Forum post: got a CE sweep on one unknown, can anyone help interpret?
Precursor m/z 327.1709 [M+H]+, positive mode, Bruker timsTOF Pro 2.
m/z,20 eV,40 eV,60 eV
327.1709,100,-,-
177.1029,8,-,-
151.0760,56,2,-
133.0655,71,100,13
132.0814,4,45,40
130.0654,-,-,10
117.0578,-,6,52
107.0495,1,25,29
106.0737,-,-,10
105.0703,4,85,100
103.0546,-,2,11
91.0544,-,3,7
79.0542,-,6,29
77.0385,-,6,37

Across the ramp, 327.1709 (C19H23N2O3+) is the base peak at the low end and 105.0703 (C8H9+) at the high end.
FORMULA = C19H22N2O3
NAME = N-{[2-(2-hydroxyethoxy)phenyl]methyl}-5,6,7,8-tetrahydroquinoline-8-carboxamide
SMILES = O=C(NCc1ccccc1OCCO)C1CCCc2cccnc21
